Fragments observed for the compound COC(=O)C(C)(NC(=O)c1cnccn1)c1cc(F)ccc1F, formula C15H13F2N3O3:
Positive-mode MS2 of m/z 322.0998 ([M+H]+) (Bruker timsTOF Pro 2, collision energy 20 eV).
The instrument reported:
- intense [30-100%]: 262.0790 [C13H10F2N3O+]	322.1001 [C15H14F2N3O3+]	199.0576 [C10H9F2O2+]	124.0513	171.0628 [C9H9F2O+]
- moderate [5-30%]: 167.0310 [C9H5F2O+]	139.0363 [C8H5F2+]	107.0244 [C5H3N2O+]
- faint [0-5%]: 234.0859
CCS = 166.3
